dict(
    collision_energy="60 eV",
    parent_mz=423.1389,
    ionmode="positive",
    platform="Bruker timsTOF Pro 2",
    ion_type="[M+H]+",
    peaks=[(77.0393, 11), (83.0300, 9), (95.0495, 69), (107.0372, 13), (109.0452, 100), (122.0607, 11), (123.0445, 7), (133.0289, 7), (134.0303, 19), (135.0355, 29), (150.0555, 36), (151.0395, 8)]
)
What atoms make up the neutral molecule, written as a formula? C20H23FN2O5S
SMILES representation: COc1ccc(S(=O)(=O)N2CCC(CO)(Cc3ccc(F)cc3)C2)cc1C(N)=O
